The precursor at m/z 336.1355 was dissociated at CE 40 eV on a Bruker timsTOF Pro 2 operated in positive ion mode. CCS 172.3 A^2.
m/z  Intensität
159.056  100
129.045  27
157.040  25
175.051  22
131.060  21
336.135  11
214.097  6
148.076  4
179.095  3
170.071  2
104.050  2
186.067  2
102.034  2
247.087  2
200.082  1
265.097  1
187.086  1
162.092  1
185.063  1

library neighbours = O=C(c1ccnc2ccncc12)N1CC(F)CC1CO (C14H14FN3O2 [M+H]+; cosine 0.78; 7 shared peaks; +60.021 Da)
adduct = [M+H]+
formula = C19H17N3O3
fragments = 214.097 C12H12N3O+, 159.056 C9H7N2O+, 157.040 C9H5N2O+, 148.076 C9H10NO+, 131.060 C8H7N2+, 129.045 C8H5N2+
rdbe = 13
smiles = n1ccc(C(=O)N2CCOC(c3cccc(O)c3)C2)c2cnccc12
